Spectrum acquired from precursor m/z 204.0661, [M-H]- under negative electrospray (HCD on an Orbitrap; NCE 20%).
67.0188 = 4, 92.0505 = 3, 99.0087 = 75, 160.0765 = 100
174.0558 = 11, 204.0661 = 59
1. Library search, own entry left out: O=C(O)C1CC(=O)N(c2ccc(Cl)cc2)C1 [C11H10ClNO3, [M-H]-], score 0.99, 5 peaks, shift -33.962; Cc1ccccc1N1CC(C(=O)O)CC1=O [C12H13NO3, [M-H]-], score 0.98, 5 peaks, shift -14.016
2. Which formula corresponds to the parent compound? C11H11NO3
3. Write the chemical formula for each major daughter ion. 174.0558 C10H8NO2-, 160.0765 C10H10NO-, 99.0087 C4H3O3-, 67.0188 C4H3O-
4. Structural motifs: carboxylic acid; lactam; benzene ring
5. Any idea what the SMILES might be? O=C(O)C1CC(=O)N(c2ccccc2)C1
6. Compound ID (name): 5-oxo-1-phenylpyrrolidine-3-carboxylic acid
